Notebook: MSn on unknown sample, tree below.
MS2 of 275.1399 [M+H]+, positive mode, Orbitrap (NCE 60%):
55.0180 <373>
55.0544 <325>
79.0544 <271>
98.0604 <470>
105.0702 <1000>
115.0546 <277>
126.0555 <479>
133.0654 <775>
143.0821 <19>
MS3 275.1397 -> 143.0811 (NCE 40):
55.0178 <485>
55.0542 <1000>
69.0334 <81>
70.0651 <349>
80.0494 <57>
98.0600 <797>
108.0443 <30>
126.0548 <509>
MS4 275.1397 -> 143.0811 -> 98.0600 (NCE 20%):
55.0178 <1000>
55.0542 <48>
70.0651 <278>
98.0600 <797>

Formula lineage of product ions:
C15H19N2O3+ -(C9H8O)-> C6H11N2O2+ -(CH3NO)-> C5H8NO+
formula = C15H18N2O3
smiles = O=C1CC(C(=O)NC2c3ccccc3CC2O)CCN1
